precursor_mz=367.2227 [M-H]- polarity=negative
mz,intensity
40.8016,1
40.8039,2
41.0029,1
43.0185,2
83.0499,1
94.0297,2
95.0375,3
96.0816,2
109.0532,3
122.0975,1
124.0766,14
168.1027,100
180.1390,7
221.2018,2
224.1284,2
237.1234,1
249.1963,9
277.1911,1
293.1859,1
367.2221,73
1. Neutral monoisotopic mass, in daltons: 368.2311
2. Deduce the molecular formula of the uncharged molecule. C19H32N2O5
3. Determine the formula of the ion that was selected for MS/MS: C19H31N2O5-
4. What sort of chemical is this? Organic acids and derivatives > Carboxylic acids and derivatives > Amino acids, peptides, and analogues
5. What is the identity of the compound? Perindopril
6. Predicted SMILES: CCCC(NC(C)C(=O)N1C(C(=O)O)CC2CCCCC21)C(=O)OCC
7. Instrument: Orbitrap ID-X, MSn scans merged into one pseudo-MS2
8. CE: stepped or merged NCE 20/30/40/60
